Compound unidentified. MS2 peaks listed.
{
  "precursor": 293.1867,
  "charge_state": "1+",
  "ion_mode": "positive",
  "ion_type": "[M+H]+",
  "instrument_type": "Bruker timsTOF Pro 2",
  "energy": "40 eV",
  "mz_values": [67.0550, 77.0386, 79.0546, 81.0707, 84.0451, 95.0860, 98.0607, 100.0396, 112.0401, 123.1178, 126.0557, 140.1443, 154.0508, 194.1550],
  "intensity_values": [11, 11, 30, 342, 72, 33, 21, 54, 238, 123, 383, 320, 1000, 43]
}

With [M+H]+ as the ion type, we get M = 293.1867 - 1.0073 = 292.1794.
Tolerance 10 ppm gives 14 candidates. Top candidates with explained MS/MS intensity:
C16H24N2O3 +2.5 ppm, 100%
C14H26F2N2S +3.2 ppm, 69%
C10H25N6O2P +6.0 ppm, 62%
C9H21FN8O2 +7.8 ppm, 62%
C11H22F2N6O -9.9 ppm, 37%
In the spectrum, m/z 126.0557 is attributed to C6H8NO2+ from C16H24N2O3, which C14H26F2N2S cannot reproduce.
Top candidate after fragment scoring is C16H24N2O3 at +2.5 ppm with RDBE 6.
Main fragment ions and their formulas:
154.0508 C7H8NO3+, loss of C9H17N
140.1443 C9H18N+, loss of C7H7NO3
126.0557 C6H8NO2+, loss of C10H17NO
123.1178 C9H15+, loss of C7H10N2O3
112.0401 C5H6NO2+, loss of C11H19NO
84.0451 C4H6NO+, loss of C12H19NO2
81.0707 C6H9+, loss of C10H16N2O3
Cleavage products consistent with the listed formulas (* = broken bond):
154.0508 *C(=O)CCN1C(=O)CCC1=O
140.1443 *N1CCCC1C1CCCC1
126.0557 *CCN1C(=O)CCC1=O
123.1178 *CCCC(*)C1CCCC1
Confirmed: O=C1CCC(=O)N1CCC(=O)N1CCCC1C1CCCC1 (C16H24N2O3).
